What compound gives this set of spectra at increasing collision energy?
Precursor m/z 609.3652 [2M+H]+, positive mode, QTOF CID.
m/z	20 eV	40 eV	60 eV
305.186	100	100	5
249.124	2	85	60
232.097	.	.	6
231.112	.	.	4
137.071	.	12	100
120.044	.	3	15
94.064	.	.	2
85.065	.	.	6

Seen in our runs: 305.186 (C17H25N2O3+) tops the low-energy scan, 137.071 (C7H9N2O+) tops the high-energy scan.
FRAGMENTS: 305.186 C17H25N2O3+; 249.124 C13H17N2O3+; 137.071 C7H9N2O+; 120.044 C7H6NO+
FORMULA: C17H24N2O3
SMILES: CC(C)(C)NC(=O)c1ccc(NC(=O)C2CCOCC2)cc1
